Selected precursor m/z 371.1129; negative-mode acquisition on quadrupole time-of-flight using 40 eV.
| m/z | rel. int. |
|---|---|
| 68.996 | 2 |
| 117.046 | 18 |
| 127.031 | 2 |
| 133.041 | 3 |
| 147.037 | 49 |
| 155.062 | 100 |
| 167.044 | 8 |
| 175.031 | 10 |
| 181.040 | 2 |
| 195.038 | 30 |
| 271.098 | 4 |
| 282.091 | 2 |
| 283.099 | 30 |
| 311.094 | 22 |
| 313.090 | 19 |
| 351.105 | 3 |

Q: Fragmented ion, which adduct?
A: [M-H]-
Q: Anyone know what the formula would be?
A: C19H15F3N4O
Q: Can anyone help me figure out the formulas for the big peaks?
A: 313.090 C19H10FN4-, 311.094 C19H11N4O-, 283.099 C18H11N4-, 271.098 C17H11N4-, 195.038 C9H5F2N2O-, 175.031 C9H4FN2O-, 155.062 C10H7N2-, 117.046 C7H5N2-
Q: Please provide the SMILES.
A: N(CC(F)(F)F)c1ccccc1NC(=O)c1cnc(-c2ccccc2)nc1
